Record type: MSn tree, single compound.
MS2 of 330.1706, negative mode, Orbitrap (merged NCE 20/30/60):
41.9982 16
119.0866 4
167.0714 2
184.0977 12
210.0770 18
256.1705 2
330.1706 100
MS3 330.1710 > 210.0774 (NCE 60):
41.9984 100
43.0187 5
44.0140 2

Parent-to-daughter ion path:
C19H24NO4- -(C9H12)-> C10H12NO4-
Question: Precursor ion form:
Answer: [M-H]-
Question: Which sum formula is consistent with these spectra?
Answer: C19H25NO4
Question: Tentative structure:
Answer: CCc1ccccc1CC(=O)NC1CCOC2(C1)CC(C(=O)O)C2
